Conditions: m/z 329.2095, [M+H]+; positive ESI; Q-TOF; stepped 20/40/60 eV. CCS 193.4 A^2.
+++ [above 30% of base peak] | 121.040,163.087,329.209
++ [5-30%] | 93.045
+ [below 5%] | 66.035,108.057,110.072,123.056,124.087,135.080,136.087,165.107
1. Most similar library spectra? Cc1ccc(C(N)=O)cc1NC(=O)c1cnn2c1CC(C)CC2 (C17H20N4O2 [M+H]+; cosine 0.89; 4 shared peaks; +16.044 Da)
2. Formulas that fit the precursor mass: C17H24N6O (+3.2 ppm), C11H26F2N6O3 (-3.7 ppm), C12H30FN4O3P (-5.3 ppm); 24 CHNOPSFCl formulas within 10 ppm
3. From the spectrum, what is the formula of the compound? C17H24N6O
4. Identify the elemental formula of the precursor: C17H25N6O+
5. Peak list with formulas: 163.087 C9H11N2O+; 123.056 C6H7N2O+; 121.040 C6H5N2O+; 93.045 C5H5N2+
6. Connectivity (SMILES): CC(C)Nc1ccc(C(=O)N2CCN(c3cnn(C)c3)CC2)cn1
